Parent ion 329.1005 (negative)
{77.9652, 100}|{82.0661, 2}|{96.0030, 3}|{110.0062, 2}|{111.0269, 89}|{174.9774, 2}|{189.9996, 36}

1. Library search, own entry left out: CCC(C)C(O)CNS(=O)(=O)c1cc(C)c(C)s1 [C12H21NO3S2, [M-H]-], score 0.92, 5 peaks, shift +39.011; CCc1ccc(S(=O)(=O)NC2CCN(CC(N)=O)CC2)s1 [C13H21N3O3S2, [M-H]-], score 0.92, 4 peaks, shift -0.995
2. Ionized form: [M-H]-
3. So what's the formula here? C14H22N2O3S2
4. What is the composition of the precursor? C14H21N2O3S2-
5. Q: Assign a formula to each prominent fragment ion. 189.9996 C6H8NO2S2-; 111.0269 C6H7S-; 96.0030 C5H4S-; 77.9652 NO2S-
6. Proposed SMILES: CCc1ccc(S(=O)(=O)NC(C)C(=O)NC2CCCC2)s1
7. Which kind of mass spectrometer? Bruker timsTOF Pro 2
8. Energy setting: 60 eV
9. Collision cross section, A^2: 178.9
